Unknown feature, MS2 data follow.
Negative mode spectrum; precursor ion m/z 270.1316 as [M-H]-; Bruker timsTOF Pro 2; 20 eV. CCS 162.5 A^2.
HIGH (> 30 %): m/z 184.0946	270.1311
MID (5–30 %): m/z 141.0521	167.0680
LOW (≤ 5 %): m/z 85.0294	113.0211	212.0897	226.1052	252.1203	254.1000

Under [M-H]-, neutral M equals 270.1316 + 1.0073 = 271.1389 Da.
How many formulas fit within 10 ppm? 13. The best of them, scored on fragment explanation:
C14H19F2NO2 +1.8 ppm, 100%
C8H21N3O7 +3.4 ppm, 31%
C7H16F3N7O +7.5 ppm, 91%
Looks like C14H19F2NO2 is the answer: fragments fit, +1.8 ppm, RDBE 5.
Here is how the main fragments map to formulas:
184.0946 C10H12F2N-, loss of C4H6O2
167.0680 C10H9F2-, loss of C4H9NO2
141.0521 C8H7F2-, loss of C6H11NO2
113.0211 C6H3F2-, loss of C8H15NO2
Give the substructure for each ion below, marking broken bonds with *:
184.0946 *NC(C)CCc1ccc(F)c(F)c1
167.0680 *C(C)CCc1ccc(F)c(F)c1
141.0521 *CCc1ccc(F)c(F)c1
113.0211 *c1ccc(F)c(F)c1
So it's CC(C)(O)C(=O)NC(C)CCc1ccc(F)c(F)c1, which fits C14H19F2NO2.
